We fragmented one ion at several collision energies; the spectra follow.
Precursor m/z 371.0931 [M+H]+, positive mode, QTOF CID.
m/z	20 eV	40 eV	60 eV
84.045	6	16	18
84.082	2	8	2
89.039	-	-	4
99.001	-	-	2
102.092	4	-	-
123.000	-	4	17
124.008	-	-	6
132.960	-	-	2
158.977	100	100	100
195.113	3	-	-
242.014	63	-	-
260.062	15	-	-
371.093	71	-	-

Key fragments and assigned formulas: 260.062 C12H16Cl2NO+, 242.014 C11H10Cl2NO+, 158.977 C7H5Cl2+, 123.000 C7H4Cl+, 84.045 C4H6NO+
Top-ranked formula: C17H20Cl2N2O3
Give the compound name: 5-{4-[(3,4-dichlorophenyl)methoxy]piperidine-1-carbonyl}pyrrolidin-2-one
Compound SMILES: O=C1CCC(C(=O)N2CCC(OCc3ccc(Cl)c(Cl)c3)CC2)N1
